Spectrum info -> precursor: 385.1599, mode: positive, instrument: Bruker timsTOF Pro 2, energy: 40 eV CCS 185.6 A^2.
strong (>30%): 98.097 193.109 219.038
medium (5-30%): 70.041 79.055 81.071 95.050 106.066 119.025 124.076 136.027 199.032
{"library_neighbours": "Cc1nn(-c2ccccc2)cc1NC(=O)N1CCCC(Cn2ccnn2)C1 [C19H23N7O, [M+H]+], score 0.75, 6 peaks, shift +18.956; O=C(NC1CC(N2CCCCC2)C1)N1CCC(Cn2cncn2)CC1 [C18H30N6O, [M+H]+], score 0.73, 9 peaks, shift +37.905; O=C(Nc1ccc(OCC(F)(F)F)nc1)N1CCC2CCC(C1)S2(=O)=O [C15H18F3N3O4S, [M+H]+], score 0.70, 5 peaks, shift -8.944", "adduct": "[M+H]+", "candidate_formulas": "C11H22F6N6S (-1.2 ppm), C16H19F3N6O2 (+1.2 ppm), C14H25FN2O9 (-4.6 ppm), C16H29ClO8 (-6.4 ppm); 111 CHNOPSFCl formulas within 10 ppm", "formula": "C16H19F3N6O2", "rdbe": "9", "smiles": "O=C(Nc1ccc(OCC(F)(F)F)nc1)N1CCC(Cn2cncn2)CC1"}
